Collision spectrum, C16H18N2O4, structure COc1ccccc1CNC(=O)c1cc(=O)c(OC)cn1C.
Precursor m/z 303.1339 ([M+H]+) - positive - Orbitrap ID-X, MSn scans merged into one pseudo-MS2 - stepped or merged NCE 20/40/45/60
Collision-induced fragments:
strong (>30%): 303.134 [C16H19N2O4+]
medium (5-30%): 65.038 [C5H5+] 91.054 [C7H7+] 93.070 [C7H9+] 96.044 [C5H6NO+] 97.052 [C5H7NO+] 109.065 [C7H9O+] 121.065 [C8H9O+] 124.039 [C6H6NO2+] 125.047 [C6H7NO2+] 139.063 [C7H9NO2+] 140.070 [C7H10NO2+] 195.076 [C9H11N2O3+]
weak (<5%): 68.049 108.044 [C6H6NO+] 119.060 [C7H7N2+]
